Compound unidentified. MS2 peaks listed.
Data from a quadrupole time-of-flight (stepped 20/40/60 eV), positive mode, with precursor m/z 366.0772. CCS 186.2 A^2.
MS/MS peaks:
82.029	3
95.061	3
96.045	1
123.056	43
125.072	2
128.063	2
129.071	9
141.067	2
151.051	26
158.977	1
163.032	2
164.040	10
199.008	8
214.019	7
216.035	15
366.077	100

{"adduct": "[M+H]+", "formula": "C17H17Cl2N3O2", "smiles": "Cc1nc(C(=O)N2CCc3cc(Cl)c(Cl)cc3C2C)c(=O)[nH]c1C"}
